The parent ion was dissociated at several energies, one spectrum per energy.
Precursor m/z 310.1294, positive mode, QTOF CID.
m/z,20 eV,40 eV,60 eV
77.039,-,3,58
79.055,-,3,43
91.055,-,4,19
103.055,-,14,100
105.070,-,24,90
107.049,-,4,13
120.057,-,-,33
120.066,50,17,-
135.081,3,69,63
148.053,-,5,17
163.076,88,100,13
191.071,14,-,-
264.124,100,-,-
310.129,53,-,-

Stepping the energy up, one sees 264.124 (C14H18NO4+) lose its lead to 103.055 (C8H7+).
Adduct: [M+H]+
Fragments: 264.124 C14H18NO4+, 191.071 C11H11O3+, 163.076 C10H11O2+, 148.053 C9H8O2+, 135.081 C9H11O+, 120.066 C4H10NO3+, 120.057 C8H8O+, 107.049 C7H7O+
Formula: C15H19NO6
Smiles: COc1ccc2c(c1)CC(C(=O)NCC(C)(O)C(=O)O)CO2
